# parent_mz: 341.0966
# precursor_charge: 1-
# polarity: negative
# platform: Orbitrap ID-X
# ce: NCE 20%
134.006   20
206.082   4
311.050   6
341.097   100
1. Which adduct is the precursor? [M-H]-
2. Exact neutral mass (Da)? 342.1038
3. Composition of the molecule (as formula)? C18H18N2O3S
4. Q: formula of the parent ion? C18H17N2O3S-
5. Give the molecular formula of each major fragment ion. 311.050 C16H11N2O3S-; 206.082 C11H12NO3-; 134.006 C7H4NS-
6. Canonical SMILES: c1c(C(=O)NC(C)c2ccc(OC)c(OC)c2)ccc2ncsc12
7. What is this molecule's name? N-[1-(3,4-dimethoxyphenyl)ethyl]-1,3-benzothiazole-6-carboxamide
